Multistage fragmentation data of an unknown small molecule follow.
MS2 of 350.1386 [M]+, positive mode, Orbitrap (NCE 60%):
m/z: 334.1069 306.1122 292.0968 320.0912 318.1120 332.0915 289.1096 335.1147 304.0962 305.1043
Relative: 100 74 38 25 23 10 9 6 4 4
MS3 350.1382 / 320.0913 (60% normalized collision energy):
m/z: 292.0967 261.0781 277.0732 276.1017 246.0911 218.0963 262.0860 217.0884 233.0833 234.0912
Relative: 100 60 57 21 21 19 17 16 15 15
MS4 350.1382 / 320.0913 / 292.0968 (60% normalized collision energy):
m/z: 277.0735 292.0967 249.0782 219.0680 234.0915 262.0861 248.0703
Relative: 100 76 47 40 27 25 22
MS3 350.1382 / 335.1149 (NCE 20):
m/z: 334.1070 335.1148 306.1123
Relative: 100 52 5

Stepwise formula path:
C21H20NO4+, minus C2H6 gives C19H14NO4+, minus CO gives C18H14NO3+
C21H20NO4+, minus CH3 gives C20H17NO4+
Formula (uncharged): C21H20NO4+. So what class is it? Alkaloids and derivatives > Protoberberine alkaloids and derivatives. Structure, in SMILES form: COc1ccc2c(C)c3[n+](cc2c1OC)CCc1cc2c(cc1-3)OCO2. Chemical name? 13-Methylberberine. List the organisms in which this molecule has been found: Corydalis solida.
